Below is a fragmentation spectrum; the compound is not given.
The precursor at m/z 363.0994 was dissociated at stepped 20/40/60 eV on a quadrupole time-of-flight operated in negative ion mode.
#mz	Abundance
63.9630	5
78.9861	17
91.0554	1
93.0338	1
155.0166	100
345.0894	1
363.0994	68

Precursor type [M-H]-; M(neutral) = 363.0994 + 1.0073 = 364.1067 Da.
How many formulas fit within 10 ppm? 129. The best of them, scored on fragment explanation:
C13H16N8O3S +0.2 ppm, 100%
C15H19F3N2O3S -0.5 ppm, 100%
C19H22FO2PS +1.3 ppm, 100%
C16H23F2O3PS -1.9 ppm, 100%
C17H23ClF2O2S -2.4 ppm, 100%
Tie-break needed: C15H19F3N2O3S = C13H16N8O3S on fragment coverage. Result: C15H19F3N2O3S (-0.5 ppm, RDBE 6).
Reading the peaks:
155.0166 C7H7O2S-, loss of C8H11F3N2O
78.9861 CH3O2S-, loss of C14H15F3N2O
63.9630 O2S-, loss of C15H18F3N2O
Substructures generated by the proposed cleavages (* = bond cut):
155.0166 *c1ccccc1S(C)(=O)=O
78.9861 *S(C)(=O)=O
Structure: CS(=O)(=O)c1ccccc1C(=O)NC1CCN(CC(F)(F)F)CC1 (C15H19F3N2O3S).
